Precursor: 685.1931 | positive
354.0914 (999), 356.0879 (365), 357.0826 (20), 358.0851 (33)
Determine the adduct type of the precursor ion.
[2M+Na]+
Identify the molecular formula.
C15H22ClNO3S
MS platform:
Bruker timsTOF Pro 2
Energy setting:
20 eV
Collision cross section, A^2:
248.3
